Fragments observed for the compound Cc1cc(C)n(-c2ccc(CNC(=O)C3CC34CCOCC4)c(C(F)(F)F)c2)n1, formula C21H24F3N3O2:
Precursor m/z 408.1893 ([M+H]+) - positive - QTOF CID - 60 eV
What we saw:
strong (>30%): 185.058 253.095
medium (5-30%): 77.039 80.049 91.054 143.073 144.081 165.051 183.092 211.061 212.069 213.079 226.084 270.122
